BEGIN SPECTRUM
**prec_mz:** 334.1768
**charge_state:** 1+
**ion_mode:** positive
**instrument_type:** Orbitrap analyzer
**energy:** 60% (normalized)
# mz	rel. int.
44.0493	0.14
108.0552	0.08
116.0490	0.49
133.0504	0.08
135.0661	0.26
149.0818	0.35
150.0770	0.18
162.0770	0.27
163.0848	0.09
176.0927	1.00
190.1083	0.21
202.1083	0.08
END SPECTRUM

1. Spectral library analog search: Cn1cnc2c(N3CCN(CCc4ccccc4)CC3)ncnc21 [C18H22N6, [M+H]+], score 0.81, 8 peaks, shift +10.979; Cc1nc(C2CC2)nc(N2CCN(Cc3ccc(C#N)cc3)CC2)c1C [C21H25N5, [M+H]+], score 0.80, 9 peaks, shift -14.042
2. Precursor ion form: [M+H]+
3. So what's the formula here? C18H19N7
4. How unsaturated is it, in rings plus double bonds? 13
5. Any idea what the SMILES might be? Cn1cnc2ncnc(N3CCN(Cc4ccc(C#N)cc4)CC3)c21
